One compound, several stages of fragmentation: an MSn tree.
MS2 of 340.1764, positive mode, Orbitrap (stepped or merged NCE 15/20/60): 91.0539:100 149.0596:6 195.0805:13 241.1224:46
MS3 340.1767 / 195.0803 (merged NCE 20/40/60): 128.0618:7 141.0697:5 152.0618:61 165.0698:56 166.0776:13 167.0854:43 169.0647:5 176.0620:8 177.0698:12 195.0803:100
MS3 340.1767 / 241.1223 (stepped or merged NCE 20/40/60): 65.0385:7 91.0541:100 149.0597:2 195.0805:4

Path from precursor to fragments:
C18H22N5O2+, minus C4H11N5O gives C14H11O+
C18H22N5O2+, minus C2H5N5 gives C16H17O2+
adduct	[M+H]+
formula	C18H21N5O2
smiles	CCOc1cc(CNc2nnnn2C)ccc1OCc1ccccc1
